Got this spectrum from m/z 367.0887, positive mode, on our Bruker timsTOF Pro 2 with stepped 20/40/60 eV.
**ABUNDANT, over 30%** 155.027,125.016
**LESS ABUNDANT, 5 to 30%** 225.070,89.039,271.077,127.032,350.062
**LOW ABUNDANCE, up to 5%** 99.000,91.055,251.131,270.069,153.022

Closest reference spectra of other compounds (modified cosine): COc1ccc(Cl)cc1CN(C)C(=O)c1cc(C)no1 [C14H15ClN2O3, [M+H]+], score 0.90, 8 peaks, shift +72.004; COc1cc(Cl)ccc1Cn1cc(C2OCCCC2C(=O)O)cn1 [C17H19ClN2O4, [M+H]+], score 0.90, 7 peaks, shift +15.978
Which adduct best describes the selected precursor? [M+H]+
Mass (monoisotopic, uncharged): 366.0805
From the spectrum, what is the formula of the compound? C17H19ClN2O3S
Exercise: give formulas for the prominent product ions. 350.062 C17H17ClNO3S+; 225.070 C10H13N2O2S+; 155.027 C6H7N2OS+; 127.032 C7H8Cl+; 125.016 C5H5N2S+; 99.000 C5H4Cl+; 91.055 C7H7+; 89.039 C7H5+
What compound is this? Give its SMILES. COc1ccc(Cl)cc1CN1CCCc2ccc(S(N)(=O)=O)cc21
So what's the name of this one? 1-[(5-chloro-2-methoxyphenyl)methyl]-1,2,3,4-tetrahydroquinoline-7-sulfonamide
